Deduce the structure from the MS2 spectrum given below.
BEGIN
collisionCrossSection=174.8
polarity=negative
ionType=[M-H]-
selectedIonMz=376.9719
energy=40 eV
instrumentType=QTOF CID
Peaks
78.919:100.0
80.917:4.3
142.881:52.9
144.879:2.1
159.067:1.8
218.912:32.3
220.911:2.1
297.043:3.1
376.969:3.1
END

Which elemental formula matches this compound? C14H11BrN4O2S. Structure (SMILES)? O=S(=O)(Nc1cc(-c2ccncc2)n[nH]1)c1ccccc1Br.
